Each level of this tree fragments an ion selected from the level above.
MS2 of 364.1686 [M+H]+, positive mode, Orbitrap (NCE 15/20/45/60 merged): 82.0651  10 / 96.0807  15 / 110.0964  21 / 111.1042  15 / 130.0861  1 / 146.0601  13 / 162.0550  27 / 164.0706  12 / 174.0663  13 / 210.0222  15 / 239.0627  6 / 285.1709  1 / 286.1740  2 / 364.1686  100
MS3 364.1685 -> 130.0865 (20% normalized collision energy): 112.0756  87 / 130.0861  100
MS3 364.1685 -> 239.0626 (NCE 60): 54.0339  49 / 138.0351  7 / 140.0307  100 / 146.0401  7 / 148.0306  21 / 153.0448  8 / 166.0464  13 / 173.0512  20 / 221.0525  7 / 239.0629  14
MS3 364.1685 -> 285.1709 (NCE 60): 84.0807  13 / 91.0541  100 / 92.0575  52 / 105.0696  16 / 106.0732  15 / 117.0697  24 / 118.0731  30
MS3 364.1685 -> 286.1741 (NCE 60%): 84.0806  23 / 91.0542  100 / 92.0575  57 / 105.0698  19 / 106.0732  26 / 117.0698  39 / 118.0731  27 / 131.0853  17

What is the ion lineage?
C18H26N3O3S+ -(C4H15NO3)-> C14H11N2S+
1. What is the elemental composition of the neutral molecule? C18H25N3O3S
2. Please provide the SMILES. N1(C)CCCC2(CCN(S(=O)(=O)c3ccc4c(c3)CCC(=O)N4)C2)C1
